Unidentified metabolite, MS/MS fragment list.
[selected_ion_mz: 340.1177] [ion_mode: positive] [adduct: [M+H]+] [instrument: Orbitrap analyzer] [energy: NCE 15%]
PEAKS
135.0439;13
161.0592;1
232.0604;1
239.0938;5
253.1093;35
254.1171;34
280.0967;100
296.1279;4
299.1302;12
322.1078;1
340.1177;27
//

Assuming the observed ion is [M+H]+, M is 340.1177 - 1.0073 = 339.1104 Da.
Tolerance 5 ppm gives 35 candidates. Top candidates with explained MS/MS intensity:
C17H19F2NO2S -0.1 ppm, 94%
C9H15F2N7O5 +0.4 ppm, 94%
C19H17NO5 -0.7 ppm, 94%
C7H17F4N7O2S +1.1 ppm, 93%
Parsimony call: C19H17NO5 (-0.7 ppm, RDBE 12) beats C9H15F2N7O5, which covers the fragments equally but needs more heteroatom kinds.
The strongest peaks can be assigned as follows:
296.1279 C18H18NO3+, loss of carbon dioxide (CO2)
280.0967 C17H14NO3+, loss of acetic acid (C2H4O2)
254.1171 C16H16NO2+, loss of C3H2O3
253.1093 C16H15NO2+, loss of C3H3O3
239.0938 C15H13NO2+, loss of C4H5O3
Fragment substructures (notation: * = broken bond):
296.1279 *Cc1onc(-c2ccc(OC)cc2)c1-c1ccc(OC)cc1
280.0967 *c1onc(-c2ccc(OC)cc2)c1-c1ccc(OC)cc1
Result: mofezolac | C19H17NO5 | COc1ccc(-c2noc(CC(=O)O)c2-c2ccc(OC)cc2)cc1
